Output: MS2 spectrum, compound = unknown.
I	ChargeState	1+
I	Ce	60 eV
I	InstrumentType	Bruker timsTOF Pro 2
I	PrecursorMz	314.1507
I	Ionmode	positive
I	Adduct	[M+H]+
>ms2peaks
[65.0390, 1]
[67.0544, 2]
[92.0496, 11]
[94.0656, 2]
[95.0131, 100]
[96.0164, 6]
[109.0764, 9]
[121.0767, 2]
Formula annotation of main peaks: 109.0764 C6H9N2+; 95.0131 C5H3O2+; 92.0496 C6H6N+. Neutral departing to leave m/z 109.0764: C11H11NO3. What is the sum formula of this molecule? C17H19N3O3. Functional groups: amide, pyridine, piperidine, furan. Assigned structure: Cc1ccnc(NC(=O)C2CCCN(C(=O)c3ccco3)C2)c1.
